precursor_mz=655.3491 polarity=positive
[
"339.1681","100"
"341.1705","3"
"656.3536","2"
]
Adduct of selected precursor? [2M+Na]+. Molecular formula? C18H24N2O3. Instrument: Bruker timsTOF Pro 2. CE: 20 eV. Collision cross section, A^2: 254.2.
